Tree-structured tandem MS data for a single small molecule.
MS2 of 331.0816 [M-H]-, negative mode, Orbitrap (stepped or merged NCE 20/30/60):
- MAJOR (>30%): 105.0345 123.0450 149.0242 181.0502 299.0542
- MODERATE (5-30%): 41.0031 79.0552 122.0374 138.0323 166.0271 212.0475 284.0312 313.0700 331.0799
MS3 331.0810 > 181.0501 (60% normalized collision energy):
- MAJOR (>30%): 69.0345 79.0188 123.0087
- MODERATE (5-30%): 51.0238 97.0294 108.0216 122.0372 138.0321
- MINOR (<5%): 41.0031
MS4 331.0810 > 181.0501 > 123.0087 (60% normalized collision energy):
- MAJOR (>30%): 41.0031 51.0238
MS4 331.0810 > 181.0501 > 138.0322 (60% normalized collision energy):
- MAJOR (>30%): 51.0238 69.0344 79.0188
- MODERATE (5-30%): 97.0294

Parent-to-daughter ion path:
C17H15O7- -(C8H6O3)-> C9H9O4- -(C3H6O)-> C6H3O3-
C17H15O7- -(C8H6O3)-> C9H9O4- -(C2H3O)-> C7H6O3-
{"formula": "C17H16O7", "class": "Benzenoids > Benzene and substituted derivatives > Benzophenones", "smiles": "c1(C(=O)OC)cc(OC)cc(O)c1C(=O)c1c(O)cc(C)cc1O", "name": "Isosulochrin", "main_family": "Amphisphaeriaceae"}
